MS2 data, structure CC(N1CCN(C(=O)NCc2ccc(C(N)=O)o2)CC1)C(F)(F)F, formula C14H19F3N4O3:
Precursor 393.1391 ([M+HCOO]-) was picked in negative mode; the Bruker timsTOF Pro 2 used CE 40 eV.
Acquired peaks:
- +++ 30-100%: 165.031
- ++ 5-30%: 68.995; 81.034; 94.029; 110.022; 165.037; 165.069; 347.133
CCS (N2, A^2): 193.4
